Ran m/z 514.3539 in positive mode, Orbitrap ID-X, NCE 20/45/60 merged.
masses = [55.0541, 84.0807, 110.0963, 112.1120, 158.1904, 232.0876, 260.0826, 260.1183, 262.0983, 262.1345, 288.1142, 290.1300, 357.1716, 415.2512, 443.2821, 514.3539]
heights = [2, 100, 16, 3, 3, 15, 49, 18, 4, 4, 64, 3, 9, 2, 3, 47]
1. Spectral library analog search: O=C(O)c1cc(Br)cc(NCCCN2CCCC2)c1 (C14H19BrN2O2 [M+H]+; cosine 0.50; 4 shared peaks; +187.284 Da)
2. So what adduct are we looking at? [M+H]+
3. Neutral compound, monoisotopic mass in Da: 513.3468
4. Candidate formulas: C24H44F5N5O (0.0 ppm), C32H43N5O (-0.3 ppm), C25H53Cl2N3O3 (+0.4 ppm), C27H43F4N5 (+2.3 ppm), C26H53F2NO2S2 (-3.8 ppm); 39 CHNOPSFCl formulas within 5 ppm
5. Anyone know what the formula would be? C32H43N5O
6. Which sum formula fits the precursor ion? C32H44N5O+
7. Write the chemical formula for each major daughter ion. 288.1142 C18H14N3O+, 260.0826 C16H10N3O+, 84.0807 C5H10N+
8. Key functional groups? amide, tertiary amine, nitrile, benzene ring, pyridine, pyrrolidine, imidazole
9. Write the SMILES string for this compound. CC(C)CCN(CCC(C)C)C(=O)c1ccc2nc(-c3ccc(C#N)cc3)c(CCCN3CCCC3)n2c1
